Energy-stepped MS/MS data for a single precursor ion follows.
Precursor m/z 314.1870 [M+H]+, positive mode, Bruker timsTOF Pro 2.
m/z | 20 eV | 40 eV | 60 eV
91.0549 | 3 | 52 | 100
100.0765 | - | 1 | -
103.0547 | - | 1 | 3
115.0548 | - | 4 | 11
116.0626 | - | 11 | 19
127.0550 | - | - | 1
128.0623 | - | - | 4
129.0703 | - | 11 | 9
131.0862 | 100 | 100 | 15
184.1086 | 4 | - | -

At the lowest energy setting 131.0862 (C10H11+) is the base peak; at the highest, 91.0549 (C7H7+) is.
1. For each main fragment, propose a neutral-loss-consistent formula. 131.0862 C10H11+, 129.0703 C10H9+, 116.0626 C9H8+, 115.0548 C9H7+, 91.0549 C7H7+
2. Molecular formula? C18H23N3O2
3. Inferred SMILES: CC(=Cc1ccccc1)CN1CC(C)OC(c2nnc(C)o2)C1
4. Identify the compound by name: rac-(2R,6R)-2-methyl-6-(5-methyl-1,3,4-oxadiazol-2-yl)-4-(2-methyl-3-phenylprop-2-en-1-yl)morpholine
